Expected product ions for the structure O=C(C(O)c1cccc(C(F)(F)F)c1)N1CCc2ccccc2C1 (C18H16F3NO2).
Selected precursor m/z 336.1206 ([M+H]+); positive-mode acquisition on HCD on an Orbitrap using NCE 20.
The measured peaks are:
112.0211(9) 132.0804(100) [C9H10N+] 151.0552(8) 186.0726(9) [C9H10F2NO+] 243.0785(5) 290.1155(40) [C17H15F3N+]
